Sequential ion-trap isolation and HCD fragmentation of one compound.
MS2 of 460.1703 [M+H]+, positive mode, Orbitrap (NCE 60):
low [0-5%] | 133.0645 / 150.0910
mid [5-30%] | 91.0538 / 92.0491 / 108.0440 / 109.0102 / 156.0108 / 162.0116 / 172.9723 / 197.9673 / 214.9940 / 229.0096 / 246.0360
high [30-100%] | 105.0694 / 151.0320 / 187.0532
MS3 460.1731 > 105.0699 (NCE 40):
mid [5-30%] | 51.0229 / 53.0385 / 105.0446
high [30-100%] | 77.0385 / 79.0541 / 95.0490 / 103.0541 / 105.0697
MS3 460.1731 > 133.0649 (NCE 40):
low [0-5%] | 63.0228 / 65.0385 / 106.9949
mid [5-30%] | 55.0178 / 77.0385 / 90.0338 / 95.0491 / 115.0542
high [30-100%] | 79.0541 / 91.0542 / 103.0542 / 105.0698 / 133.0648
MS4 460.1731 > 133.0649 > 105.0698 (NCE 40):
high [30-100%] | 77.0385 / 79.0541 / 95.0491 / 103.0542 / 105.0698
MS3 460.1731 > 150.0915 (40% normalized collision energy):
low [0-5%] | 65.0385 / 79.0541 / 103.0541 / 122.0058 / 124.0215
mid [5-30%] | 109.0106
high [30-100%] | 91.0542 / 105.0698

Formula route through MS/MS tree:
C23H30N3O3S2+ -(C15H21N3O3S2)-> C8H9+
C23H30N3O3S2+ -(C14H21N3O2S2)-> C9H9O+ -(CO)-> C8H9+
C23H30N3O3S2+ -(C14H18N2O2S2)-> C9H12NO+
Assigned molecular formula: C23H29N3O3S2. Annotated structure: CN(C1CCCCC1)S(=O)(=O)c1ccc(NC(=S)NC(=O)CCc2ccccc2)cc1.
